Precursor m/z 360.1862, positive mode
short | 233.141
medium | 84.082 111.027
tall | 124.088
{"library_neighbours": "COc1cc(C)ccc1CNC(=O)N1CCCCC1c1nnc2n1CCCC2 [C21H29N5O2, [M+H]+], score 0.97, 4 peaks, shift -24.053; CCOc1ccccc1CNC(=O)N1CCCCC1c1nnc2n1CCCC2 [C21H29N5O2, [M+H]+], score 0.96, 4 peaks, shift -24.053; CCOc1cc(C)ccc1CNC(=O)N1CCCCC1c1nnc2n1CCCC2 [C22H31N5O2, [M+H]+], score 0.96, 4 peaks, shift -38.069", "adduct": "[M+H]+", "candidate_formulas": "C17H30ClN3OS (-2.5 ppm), C18H25N5OS (+2.6 ppm), C15H29N5OS2 (-6.8 ppm); 48 CHNOPSFCl formulas within 10 ppm", "formula": "C18H25N5OS", "fragments": "124.088 C6H10N3+, 111.027 C6H7S+, 84.082 C5H10N+", "diagnostic_ions": "84.082 = tetrahydropyridinium (piperidine type)", "smiles": "Cc1csc(CNC(=O)N2CCCCC2c2nnc3n2CCCC3)c1", "name": "N-[(4-methylthiophen-2-yl)methyl]-2-{5H,6H,7H,8H-[1,2,4]triazolo[4,3-a]pyridin-3-yl}piperidine-1-carboxamide", "instrument": "Bruker timsTOF Pro 2", "collision_energy": "40 eV", "ccs": "185.8"}
